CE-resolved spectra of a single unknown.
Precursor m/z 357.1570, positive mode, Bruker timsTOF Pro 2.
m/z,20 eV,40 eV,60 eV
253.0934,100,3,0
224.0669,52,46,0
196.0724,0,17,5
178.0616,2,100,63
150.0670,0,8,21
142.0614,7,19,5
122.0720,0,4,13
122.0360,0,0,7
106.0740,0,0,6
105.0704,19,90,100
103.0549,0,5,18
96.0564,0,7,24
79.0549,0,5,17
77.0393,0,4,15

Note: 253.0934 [C10H18KN2O3+] is the top peak at low CE, replaced by 105.0704 [C8H9+] once the energy is high.
Question: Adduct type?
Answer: [M+K]+
Question: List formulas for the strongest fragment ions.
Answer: 253.0934 C10H18KN2O3+, 224.0669 C9H15KNO3+, 196.0724 C8H15KNO2+, 150.0670 C7H13KN+, 105.0704 C8H9+, 96.0564 C6H8O+, 79.0549 C6H7+, 77.0393 C6H5+
Question: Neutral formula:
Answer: C18H26N2O3
Question: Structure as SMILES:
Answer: CC(NC(=O)c1ccccc1)C(=O)NCC1(O)CCCCCC1
